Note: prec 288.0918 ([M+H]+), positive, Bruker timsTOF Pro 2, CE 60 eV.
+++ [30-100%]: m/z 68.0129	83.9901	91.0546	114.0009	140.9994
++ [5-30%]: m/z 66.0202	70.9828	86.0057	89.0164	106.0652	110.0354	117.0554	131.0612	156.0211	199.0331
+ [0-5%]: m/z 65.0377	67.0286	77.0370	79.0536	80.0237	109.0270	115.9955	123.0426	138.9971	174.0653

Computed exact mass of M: 287.0841
Q: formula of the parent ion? C13H14N5OS+
What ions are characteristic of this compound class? 77.0370 = phenyl
Which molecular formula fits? C13H13N5OS
Best-matching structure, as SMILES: CSc1n[nH]c(N)c1-c1nc(-c2ccc(C)cc2)no1
Which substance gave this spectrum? 4-[3-(4-methylphenyl)-1,2,4-oxadiazol-5-yl]-3-(methylsulfanyl)-1H-pyrazol-5-amine
